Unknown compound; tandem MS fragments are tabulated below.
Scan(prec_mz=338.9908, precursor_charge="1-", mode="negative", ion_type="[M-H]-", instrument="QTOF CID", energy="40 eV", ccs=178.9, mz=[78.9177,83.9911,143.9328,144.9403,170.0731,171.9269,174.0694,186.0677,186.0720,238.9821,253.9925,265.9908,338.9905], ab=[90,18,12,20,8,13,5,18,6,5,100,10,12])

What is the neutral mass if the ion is [M-H]-? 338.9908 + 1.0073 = 339.9981 Da.
Elemental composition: C12H13BrN4OS, -3.7 ppm, RDBE 8.
Fragment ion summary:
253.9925 C9H9BrN3O-, loss of C3H3NS
171.9269 C4HBrN2O-, loss of C8H11N2S
144.9403 C3H2BrN2-, loss of C9H10N2OS
83.9911 C3H2NS-, loss of C9H10BrN3O
78.9177 Br-, loss of C12H12N4OS; bromide
Matched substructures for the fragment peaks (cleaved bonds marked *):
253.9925 *C1CCCCN1C(=O)c1[nH]ncc1Br
171.9269 *C(=O)c1[nH]ncc1Br
144.9403 *c1[nH]ncc1Br
83.9911 *c1nccs1
Structure: C1CCCC(c2nccs2)N1C(=O)c1[nH]ncc1Br (C12H13BrN4OS).
